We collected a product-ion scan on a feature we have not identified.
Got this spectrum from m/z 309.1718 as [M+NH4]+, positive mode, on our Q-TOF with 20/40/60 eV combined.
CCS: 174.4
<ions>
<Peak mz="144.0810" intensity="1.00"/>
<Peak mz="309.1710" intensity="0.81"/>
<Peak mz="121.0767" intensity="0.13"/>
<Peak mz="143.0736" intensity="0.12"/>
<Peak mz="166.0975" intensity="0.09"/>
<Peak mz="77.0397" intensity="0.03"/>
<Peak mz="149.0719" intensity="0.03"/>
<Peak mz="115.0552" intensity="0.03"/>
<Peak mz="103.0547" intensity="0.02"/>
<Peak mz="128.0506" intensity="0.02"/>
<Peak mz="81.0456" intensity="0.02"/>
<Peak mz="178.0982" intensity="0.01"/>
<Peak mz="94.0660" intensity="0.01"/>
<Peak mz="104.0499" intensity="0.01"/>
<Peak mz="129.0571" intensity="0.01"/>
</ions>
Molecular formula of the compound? C15H18FN3O2. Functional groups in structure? amide, phenol, benzene ring, pyrazole, aryl fluoride. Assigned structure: Cn1nc(C(=O)NCC(C)(C)c2cccc(F)c2)cc1O.
